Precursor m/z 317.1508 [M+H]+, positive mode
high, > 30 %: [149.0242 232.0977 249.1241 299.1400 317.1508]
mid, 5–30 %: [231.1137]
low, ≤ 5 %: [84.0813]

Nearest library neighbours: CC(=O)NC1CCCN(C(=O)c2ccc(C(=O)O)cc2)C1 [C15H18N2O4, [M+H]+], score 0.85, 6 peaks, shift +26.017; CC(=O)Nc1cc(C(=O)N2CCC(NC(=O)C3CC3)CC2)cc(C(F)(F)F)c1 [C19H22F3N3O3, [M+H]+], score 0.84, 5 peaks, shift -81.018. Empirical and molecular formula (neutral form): C17H20N2O4. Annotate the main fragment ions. 299.1400 C17H19N2O3+, 249.1241 C13H17N2O3+, 232.0977 C13H14NO3+. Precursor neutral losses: H2O (water) to 299.1400. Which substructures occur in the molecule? carboxylic acid; amide; benzene ring; piperidine. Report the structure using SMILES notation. C1(NC(=O)C2CC2)CCN(C(=O)c2cccc(C(=O)O)c2)CC1. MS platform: Bruker timsTOF Pro 2. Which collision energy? 20 eV.
